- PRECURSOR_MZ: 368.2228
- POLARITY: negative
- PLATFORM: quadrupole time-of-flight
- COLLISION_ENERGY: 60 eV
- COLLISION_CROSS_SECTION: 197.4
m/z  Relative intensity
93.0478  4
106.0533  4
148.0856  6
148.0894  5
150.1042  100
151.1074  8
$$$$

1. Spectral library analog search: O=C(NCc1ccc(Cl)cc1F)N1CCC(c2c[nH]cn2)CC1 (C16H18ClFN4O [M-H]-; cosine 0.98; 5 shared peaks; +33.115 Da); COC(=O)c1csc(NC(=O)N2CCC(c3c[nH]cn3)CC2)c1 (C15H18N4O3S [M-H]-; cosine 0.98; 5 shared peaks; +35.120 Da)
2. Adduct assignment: [M+Cl]-
3. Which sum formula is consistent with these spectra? C18H31N5O
4. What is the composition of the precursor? C18H31ClN5O-
5. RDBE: 6
6. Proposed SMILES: CC1(C)CC(NC(=O)N2CCCCC2c2ncc[nH]2)CC(C)(C)N1
7. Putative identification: 2-(1H-imidazol-2-yl)-N-(2,2,6,6-tetramethylpiperidin-4-yl)piperidine-1-carboxamide
